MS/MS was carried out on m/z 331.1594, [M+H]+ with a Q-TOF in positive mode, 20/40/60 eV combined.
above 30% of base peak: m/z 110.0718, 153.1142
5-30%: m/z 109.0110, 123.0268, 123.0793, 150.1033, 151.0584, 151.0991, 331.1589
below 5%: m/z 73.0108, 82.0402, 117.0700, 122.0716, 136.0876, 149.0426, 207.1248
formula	C17H22N4OS
groups	amide; thioether; benzene ring
smiles	C(c1nnc2n1CCC2)N(C)C(=O)C(CC)Sc1ccccc1
